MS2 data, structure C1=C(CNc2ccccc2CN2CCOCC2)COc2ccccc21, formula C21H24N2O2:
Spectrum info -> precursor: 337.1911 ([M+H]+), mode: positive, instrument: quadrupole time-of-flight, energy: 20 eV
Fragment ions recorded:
m/z = 144.082 y = 19 assignment = C10H10N+
m/z = 145.065 y = 68 assignment = C10H9O+
m/z = 250.123 y = 100 assignment = C17H16NO+
Collision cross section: 176.3
